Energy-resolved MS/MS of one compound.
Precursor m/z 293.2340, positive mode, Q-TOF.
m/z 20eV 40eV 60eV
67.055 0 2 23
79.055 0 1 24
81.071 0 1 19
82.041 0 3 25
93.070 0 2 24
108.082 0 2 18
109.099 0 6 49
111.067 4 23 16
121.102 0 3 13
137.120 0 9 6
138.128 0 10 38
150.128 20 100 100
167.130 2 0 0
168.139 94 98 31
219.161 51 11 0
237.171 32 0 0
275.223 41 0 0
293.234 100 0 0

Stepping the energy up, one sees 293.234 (C16H29N4O+) lose its lead to 150.128 (C10H16N+).
1. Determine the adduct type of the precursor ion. [M+H]+
2. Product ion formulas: 275.223 C16H27N4+, 237.171 C12H21N4O+, 219.161 C12H19N4+, 168.139 C10H18NO+, 150.128 C10H16N+, 138.128 C9H16N+, 121.102 C9H13+, 111.067 C4H7N4+
3. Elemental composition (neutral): C16H28N4O
4. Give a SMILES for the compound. CC(C)(C)n1ncnc1CN1CCC2(O)CCCCC2C1
